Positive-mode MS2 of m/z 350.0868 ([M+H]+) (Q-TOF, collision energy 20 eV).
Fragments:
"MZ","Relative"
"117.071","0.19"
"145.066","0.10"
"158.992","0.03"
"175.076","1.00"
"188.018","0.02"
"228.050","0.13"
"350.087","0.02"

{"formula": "C17H16FNO4S", "smiles": "c1cc(F)ccc1S(=O)(=O)N1CCCC1c1ccc2c(c1)OCO2"}
